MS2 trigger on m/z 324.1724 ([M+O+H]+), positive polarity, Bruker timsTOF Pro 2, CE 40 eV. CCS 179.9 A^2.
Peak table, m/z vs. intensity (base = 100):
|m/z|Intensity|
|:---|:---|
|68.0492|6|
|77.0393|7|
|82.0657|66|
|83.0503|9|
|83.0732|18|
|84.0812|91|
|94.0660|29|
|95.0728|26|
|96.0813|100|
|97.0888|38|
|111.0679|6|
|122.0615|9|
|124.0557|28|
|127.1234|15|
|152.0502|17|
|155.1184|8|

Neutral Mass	307.1696
Formula	C16H22FN3O2
Precursor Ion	C16H23FN3O3+
Smiles	C1CC(CN(C)C(=O)C(=O)Nc2cccc(C)c2F)CN1C
